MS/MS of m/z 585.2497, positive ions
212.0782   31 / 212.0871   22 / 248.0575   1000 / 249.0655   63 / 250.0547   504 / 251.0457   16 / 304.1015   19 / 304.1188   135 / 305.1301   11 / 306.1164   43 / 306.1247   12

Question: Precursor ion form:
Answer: [2M+Na]+
Question: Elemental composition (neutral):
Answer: C14H20ClN3O
Question: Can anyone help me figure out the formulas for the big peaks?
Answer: 304.1188 C14H20ClN3NaO+; 212.0782 C10H11N3NaO+
Question: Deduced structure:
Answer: C=C1CCN(c2cnn(C(C)(C)C)c(=O)c2Cl)CC1
Question: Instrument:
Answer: Bruker timsTOF Pro 2
Question: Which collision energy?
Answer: 60 eV
Question: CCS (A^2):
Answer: 255.5
